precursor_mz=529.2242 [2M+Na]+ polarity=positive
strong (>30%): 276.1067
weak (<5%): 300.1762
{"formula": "C10H15N5O3", "fragments": "276.1067 C10H15N5NaO3+", "rdbe": "6", "instrument": "Bruker timsTOF Pro 2", "collision_energy": "20 eV", "ccs": "268.0"}
